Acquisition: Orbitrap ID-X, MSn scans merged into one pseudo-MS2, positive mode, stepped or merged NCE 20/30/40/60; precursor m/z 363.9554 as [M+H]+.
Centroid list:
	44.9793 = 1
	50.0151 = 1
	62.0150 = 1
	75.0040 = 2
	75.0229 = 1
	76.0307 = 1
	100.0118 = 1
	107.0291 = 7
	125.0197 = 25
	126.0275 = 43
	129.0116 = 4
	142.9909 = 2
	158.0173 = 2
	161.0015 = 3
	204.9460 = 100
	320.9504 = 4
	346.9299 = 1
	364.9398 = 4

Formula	C11H8BrF2N3O2S
Name	5-Amino-3-((4-bromo-2,6-difluorobenzyl)oxy)isothiazole-4-carboxamide
Smiles	O=C(N)c1c(OCc2c(F)cc(Br)cc2F)nsc1N
